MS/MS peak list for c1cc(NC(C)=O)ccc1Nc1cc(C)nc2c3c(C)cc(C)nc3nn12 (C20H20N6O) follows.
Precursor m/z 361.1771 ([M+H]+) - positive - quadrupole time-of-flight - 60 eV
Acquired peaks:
187.098 (rel. 100)
317.151 (rel. 72) [C18H17N6+]
147.080 (rel. 67)
237.113 (rel. 67)
211.098 (rel. 49) [C12H11N4+]
119.061 (rel. 45) [C7H7N2+]
157.076 (rel. 43)
158.070 (rel. 40)
302.138 (rel. 39) [C18H16N5+]
212.105 (rel. 38)
159.089 (rel. 38)
171.078 (rel. 35)
131.062 (rel. 35) [C8H7N2+]
303.141 (rel. 31)
Collision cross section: 195.6
